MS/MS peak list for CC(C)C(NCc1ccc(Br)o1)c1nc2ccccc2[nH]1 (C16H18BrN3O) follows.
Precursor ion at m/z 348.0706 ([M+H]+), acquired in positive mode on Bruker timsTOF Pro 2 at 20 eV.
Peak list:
119.0609 ... 251 "C7H7N2+"
130.9496 ... 39 "C4H4Br+"
158.9446 ... 999 "C5H4BrO+"
173.1079 ... 622 "C11H13N2+"
197.0715 ... 74
230.0180 ... 151 "C9H13BrNO+"
331.0446 ... 174 "C16H16BrN2O+"
348.0710 ... 170 "C16H19BrN3O+"
